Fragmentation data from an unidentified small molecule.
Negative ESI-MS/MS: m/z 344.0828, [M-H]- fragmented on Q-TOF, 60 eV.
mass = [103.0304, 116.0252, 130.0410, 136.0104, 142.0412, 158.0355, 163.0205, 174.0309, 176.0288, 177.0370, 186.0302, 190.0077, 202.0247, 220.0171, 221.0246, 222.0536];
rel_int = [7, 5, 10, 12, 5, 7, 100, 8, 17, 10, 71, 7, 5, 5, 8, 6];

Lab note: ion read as [M-H]-, so M = 344.0828 + 1.0073 = 345.0901 Da.
A 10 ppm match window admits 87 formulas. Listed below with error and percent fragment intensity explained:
C15H15N5O3S +1.5 ppm, 100%
C12H16FN5O4S -1.8 ppm, 100%
C13H17FN3O5P +3.2 ppm, 100%
C12H13F2N5O5 +4.6 ppm, 100%
Candidates C15H15N5O3S and C12H13F2N5O5 explain the spectrum equally; C15H15N5O3S is correct (+1.5 ppm, RDBE 11).
Fragments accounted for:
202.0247 C9H4N3O3-, loss of C6H10N2S
190.0077 C8H4N3OS-, loss of C7H10N2O2
186.0302 C9H4N3O2-, loss of C6H10N2OS
176.0288 C8H6N3S-, loss of C7H8N2O3
174.0309 C8H4N3O2-, loss of C7H10N2OS
142.0412 C8H4N3-, loss of C7H10N2O3S
130.0410 C7H4N3-, loss of C8H10N2O3S
Structure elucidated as COC(=O)c1cc(C)nc2nc(SCc3cnn(C)c3)[nH]c(=O)c12; its formula is C15H15N5O3S.
